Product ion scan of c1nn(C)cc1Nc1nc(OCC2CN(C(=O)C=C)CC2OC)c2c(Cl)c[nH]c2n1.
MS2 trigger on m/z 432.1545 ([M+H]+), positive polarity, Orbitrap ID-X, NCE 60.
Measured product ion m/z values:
- Abundant (>30%): 82.065 [C5H8N+],114.091 [C6H12NO+]
- Less abundant (5-30%): 55.018 [C3H3O+],55.054 [C4H7+],84.081 [C5H10N+],188.082
- Low abundance (<5%): 67.041 [C4H5N+],80.049 [C5H6N+],85.065 [C5H9O+],119.085,168.102 [C9H14NO2+],207.007,248.034
